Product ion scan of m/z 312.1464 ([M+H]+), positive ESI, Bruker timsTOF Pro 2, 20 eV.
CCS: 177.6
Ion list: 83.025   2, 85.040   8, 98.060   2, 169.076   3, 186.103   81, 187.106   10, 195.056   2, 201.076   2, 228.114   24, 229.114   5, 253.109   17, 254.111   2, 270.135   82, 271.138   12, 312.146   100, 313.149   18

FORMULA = C16H17N5O2
GROUPS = amide, aniline nitrogen, nitrile, benzene ring, pyrrolidine
SMILES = CC(=O)NC1(c2nc(C)no2)CCN(c2ccc(C#N)cc2)C1
